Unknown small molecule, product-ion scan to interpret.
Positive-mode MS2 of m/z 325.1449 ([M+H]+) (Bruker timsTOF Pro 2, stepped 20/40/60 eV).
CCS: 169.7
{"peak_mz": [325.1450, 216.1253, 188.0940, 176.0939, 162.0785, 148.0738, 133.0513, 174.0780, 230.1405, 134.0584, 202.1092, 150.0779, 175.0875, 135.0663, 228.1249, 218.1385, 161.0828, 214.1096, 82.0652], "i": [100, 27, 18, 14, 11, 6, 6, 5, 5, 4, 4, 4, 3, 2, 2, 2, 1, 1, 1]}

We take [M+H]+, so the intact neutral weighs 325.1449 - 1.0073 = 324.1376 Da.
49 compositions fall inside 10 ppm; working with C13H20N6O2S (+2.4 ppm; RDBE 7).
Main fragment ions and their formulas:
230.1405 C12H16N5+, loss of CH5NO2S
216.1253 C11H14N5+, loss of C2H7NO2S
202.1092 C10H12N5+, loss of C3H9NO2S
188.0940 C9H10N5+, loss of C4H11NO2S
176.0939 C8H10N5+, loss of C5H11NO2S
174.0780 C8H8N5+, loss of C5H13NO2S
162.0785 C7H8N5+, loss of C6H13NO2S
150.0779 C6H8N5+, loss of C7H13NO2S
133.0513 C6H5N4+, loss of C7H16N2O2S
Likely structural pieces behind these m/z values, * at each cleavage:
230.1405 *CC1CCCN(c2ncnc3c2cnn3C)C1
216.1253 *C1CCCN(c2ncnc3c2cnn3C)C1
150.0779 *N(*)c1ncnc2c1cnn2C
133.0513 *c1ncnc2c1cnn2C
Output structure c12cnn(C)c1ncnc2N1CCCC(CNS(C)(=O)=O)C1, formula C13H20N6O2S.
Stereochemical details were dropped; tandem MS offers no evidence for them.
